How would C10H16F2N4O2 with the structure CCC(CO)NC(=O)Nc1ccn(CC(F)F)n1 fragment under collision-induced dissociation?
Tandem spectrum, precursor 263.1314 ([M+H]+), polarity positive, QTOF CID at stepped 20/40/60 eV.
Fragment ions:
strong (>30%): 90.0914 [C4H12NO+] 148.0684 [C5H8F2N3+] 174.0481 [C6H6F2N3O+] 263.1323 [C10H17F2N4O2+]
medium (5-30%): 81.0452 [C4H5N2+] 83.0479 [C5H7O+] 111.0358 [C5H4FN2+] 128.0624 [C5H7FN3+] 154.0418 191.0744 [C6H9F2N4O+] 245.1216 [C10H15F2N4O+]
weak (<5%): 72.0810 [C4H10N+] 84.0248 86.0405 96.0559 [C4H6N3+] 106.0402 [C5H4N3+] 126.0467 [C5H5FN3+] 134.0355 [C6H4N3O+] 192.0579
Collision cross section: 155.3
